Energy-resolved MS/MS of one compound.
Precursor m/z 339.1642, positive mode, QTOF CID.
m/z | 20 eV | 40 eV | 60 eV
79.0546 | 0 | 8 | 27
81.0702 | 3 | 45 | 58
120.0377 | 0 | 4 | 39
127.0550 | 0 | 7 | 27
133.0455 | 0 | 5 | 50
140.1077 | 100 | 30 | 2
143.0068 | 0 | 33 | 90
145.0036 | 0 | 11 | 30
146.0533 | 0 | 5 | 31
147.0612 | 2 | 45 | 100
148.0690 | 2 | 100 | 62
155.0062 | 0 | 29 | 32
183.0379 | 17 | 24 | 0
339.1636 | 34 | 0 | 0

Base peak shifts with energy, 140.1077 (C8H14NO+) first, then 147.0612 (C10H8F+) at the top of the ramp.
{"adduct": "[M+H]+", "fragments": "183.0379 C10H9ClF+; 155.0062 C8H5ClF+; 148.0690 C10H9F+; 147.0612 C10H8F+; 146.0533 C10H7F+; 143.0068 C7H5ClF+; 140.1077 C8H14NO+; 133.0455 C9H6F+", "formula": "C18H24ClFN2O", "smiles": "CC(=O)NC1CCC(NCC2(c3ccc(F)cc3Cl)CC2)CC1", "name": "N-[4-({[1-(2-chloro-4-fluorophenyl)cyclopropyl]methyl}amino)cyclohexyl]acetamide"}
